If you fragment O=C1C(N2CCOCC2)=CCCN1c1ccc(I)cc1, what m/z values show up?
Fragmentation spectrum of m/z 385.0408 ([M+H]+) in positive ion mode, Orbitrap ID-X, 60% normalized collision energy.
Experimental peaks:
|m/e|rel. int.|Annotation|
|-----|-----|-----|
|55.0541|14|C4H7+|
|67.0415|11|C4H5N+|
|68.0493|11|C4H6N+|
|82.0649|54|C5H8N+|
|94.0649|16|C6H8N+|
|96.0805|14|C6H10N+|
|105.0571|16|C7H7N+|
|110.0598|16|C6H8NO+|
|171.0915|100|C11H11N2+|
|186.1149|34|C12H14N2+|
|231.9616|16|C7H7IN+|
|313.0193|28|C12H14IN2+|
